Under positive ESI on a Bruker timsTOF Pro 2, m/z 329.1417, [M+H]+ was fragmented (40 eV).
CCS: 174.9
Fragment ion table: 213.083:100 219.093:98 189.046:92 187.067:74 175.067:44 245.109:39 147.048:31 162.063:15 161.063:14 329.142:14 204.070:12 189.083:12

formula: C17H17FN4O2
groups: methoxy; benzene ring; pyridine; pyrrolidine; aryl fluoride
smiles: COC1CC(c2nnc(C)o2)N(c2ccnc3cc(F)ccc23)C1
